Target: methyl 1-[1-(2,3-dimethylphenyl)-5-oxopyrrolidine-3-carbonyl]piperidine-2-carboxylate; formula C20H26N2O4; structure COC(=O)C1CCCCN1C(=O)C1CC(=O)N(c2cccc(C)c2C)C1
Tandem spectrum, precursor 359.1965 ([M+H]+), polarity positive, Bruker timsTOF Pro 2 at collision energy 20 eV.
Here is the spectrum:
m/e	Height
134.0975	53
144.1029	5
226.1084	93
299.1768	10
327.1711	4
359.1976	100
